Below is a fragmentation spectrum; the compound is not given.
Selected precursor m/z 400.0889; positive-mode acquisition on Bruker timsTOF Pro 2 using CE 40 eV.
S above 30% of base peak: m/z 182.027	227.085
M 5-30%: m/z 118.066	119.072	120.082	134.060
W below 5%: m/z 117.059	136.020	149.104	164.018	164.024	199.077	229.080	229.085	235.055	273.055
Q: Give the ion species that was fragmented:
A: [M+H]+
Q: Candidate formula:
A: C17H19ClFN3O3S
Q: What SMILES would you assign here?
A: Cc1ccc(NCC(=O)Nc2ccc(Cl)cc2F)cc1S(=O)(=O)N(C)C
Q: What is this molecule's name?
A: N-(4-chloro-2-fluorophenyl)-2-{[3-(dimethylsulfamoyl)-4-methylphenyl]amino}acetamide
